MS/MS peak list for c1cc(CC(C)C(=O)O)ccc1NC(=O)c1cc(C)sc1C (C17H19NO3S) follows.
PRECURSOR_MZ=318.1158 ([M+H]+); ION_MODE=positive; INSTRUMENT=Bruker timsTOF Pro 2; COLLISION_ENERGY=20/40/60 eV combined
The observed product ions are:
139.022; 100
244.079; 35
111.026; 16
318.116; 16
113.042; 11
77.038; 7
300.106; 7
272.111; 7
132.081; 5
67.054; 4
78.046; 3
